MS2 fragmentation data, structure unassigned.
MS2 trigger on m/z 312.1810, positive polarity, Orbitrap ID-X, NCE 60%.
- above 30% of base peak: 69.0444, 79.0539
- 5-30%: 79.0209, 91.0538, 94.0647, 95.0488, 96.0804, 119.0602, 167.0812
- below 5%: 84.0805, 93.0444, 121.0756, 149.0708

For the [M+H-H2O]+ case the neutral comes to 312.1810 + 17.0033 = 329.1843 Da.
Neutral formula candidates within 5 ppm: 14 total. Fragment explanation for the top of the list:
C12H23F4N5O +1.3 ppm, 80%
C17H31NOS2 -1.3 ppm, 52%
C16H27NO6 +1.4 ppm, 58%
C17H23N5O2 -2.7 ppm, 94%
Note: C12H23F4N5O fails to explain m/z 95.0488, but C17H23N5O2 accounts for it as C6H7O+.
Selected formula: C17H23N5O2 (error -2.7 ppm, RDBE 9).
The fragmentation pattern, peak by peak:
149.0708 C8H9N2O+, loss of C9H13N3
121.0756 C7H9N2+, loss of C10H13N3O
119.0602 C7H7N2+, loss of C10H15N3O
96.0804 C6H10N+, loss of C11H12N4O
95.0488 C6H7O+, loss of C11H15N5
94.0647 C6H8N+, loss of C11H14N4O
84.0805 C5H10N+, loss of C12H12N4O
79.0539 C6H7+, loss of C11H15N5O
69.0444 C3H5N2+, loss of C14H17N3O
Conclusion: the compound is O=C(NC1CC(Cn2cccn2)CC1O)c1[nH]ncc1C1CCC1, formula C17H23N5O2.
